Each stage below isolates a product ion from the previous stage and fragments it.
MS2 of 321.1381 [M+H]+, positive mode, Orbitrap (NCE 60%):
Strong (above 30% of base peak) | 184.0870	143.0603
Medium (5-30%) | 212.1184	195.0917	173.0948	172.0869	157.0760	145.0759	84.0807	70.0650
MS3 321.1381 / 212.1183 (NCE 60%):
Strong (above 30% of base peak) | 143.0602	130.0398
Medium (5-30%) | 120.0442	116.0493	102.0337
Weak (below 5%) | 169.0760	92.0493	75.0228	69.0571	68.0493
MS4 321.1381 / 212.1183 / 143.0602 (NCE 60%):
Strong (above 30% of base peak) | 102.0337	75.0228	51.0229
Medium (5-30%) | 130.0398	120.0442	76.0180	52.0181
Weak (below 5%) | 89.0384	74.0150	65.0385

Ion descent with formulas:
C15H21N4O2S+, minus C2H7NO2S gives C13H14N3+, minus C4H7N gives C9H7N2+
What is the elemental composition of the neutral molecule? C15H20N4O2S. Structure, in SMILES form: Cc1nc2ccccc2nc1N1CCC(N(C)S(C)(=O)=O)C1.
